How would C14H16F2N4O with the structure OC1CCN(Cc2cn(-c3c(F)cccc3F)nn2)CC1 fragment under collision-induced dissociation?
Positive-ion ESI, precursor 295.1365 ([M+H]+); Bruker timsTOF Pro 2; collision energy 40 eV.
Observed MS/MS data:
{84.081 [6] [C5H10N+] 94.065 [13] [C6H8N+] 114.092 [100] [C6H12NO+] 126.034 [17] 140.031 [37] 146.041 [26] 148.057 [6] 154.041 [7] 166.047 [62] 168.062 [7] 194.078 [6] 195.073 [11]}
